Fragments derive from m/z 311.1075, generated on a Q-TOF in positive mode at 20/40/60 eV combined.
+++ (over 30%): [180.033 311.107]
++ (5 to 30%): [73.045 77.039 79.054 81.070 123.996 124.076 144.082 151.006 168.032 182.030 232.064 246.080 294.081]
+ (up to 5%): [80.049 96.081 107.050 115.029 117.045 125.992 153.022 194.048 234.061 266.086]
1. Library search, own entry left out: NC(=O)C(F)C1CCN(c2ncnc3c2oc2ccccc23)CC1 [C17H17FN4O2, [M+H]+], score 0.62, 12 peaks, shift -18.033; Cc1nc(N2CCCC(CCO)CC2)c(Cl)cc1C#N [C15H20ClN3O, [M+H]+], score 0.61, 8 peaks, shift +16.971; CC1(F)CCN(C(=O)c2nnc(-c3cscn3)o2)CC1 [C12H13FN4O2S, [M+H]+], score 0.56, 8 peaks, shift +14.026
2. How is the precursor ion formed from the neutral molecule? [M+H]+
3. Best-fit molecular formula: C14H16ClFN4O
4. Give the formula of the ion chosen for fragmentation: C14H17ClFN4O+
5. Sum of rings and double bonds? 8
6. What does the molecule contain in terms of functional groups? amide; nitrile; pyridine; piperidine; aryl chloride
7. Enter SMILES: Cc1nc(N2CCC(C(F)C(N)=O)CC2)c(Cl)cc1C#N
